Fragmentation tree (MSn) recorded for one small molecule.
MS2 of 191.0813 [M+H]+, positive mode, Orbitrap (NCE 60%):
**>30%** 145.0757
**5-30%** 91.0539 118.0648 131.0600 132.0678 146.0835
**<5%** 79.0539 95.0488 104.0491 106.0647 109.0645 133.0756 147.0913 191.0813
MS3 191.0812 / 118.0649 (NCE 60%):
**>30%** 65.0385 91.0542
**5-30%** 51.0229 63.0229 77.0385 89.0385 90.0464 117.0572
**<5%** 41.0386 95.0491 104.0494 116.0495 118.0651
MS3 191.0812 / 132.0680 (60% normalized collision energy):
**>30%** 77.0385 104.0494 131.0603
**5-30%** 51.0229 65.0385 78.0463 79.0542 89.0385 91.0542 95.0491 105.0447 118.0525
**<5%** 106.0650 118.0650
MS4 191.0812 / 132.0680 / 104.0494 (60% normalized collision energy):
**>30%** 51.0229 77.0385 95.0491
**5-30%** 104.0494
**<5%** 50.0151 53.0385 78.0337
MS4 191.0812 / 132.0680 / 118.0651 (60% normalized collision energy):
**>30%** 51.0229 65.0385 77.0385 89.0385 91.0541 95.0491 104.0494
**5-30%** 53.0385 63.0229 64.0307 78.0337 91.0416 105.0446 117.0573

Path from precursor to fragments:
C10H11N2O2+, minus C2H3O2 gives C8H8N2+, minus CH2N gives C7H6N+
C10H11N2O2+, minus C2H3O2 gives C8H8N2+, minus N gives C8H8N+
FORMULA: C10H10N2O2
SMILES: Cc1ccc2ncn(CC(=O)O)c2c1
NAME: 2-(6-methyl-1H-1,3-benzodiazol-1-yl)acetic acid
